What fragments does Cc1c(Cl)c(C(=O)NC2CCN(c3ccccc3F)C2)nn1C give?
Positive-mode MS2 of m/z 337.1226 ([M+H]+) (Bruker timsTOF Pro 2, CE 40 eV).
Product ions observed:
strong (>30%): 157.017 164.088
medium (5-30%): 122.041 124.057 162.072
